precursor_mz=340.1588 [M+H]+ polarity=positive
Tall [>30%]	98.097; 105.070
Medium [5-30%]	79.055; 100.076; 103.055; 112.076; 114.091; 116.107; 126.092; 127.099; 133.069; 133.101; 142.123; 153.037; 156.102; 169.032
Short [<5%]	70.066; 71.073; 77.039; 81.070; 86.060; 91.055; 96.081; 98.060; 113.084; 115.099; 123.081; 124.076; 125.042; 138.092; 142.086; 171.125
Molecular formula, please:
C17H25NO4S
Major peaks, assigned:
116.107 C6H14NO+; 105.070 C8H9+; 98.097 C6H12N+
Which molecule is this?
2-(3,4-dimethylbenzenesulfonyl)-1-(2,6-dimethylmorpholin-4-yl)propan-1-one
Give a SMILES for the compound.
Cc1ccc(S(=O)(=O)C(C)C(=O)N2CC(C)OC(C)C2)cc1C
Instrument:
Bruker timsTOF Pro 2
CE:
40 eV
Collision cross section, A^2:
178.8
